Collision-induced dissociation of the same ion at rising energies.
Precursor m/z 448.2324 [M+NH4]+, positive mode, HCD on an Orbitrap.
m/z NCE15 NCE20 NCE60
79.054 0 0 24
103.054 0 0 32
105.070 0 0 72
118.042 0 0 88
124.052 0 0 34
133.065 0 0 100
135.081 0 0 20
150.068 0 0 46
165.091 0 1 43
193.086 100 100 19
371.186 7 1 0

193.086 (C11H13O3+) dominates at low energy and 133.065 (C9H9O+) at high energy.
formula	C24H30O7
smiles	C=CCc1cc(OC)c(OC(C)C(OC(C)=O)c2ccc(OC)c(OC)c2)c(OC)c1
name	Maceneolignan H
reported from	Myristica fragrans
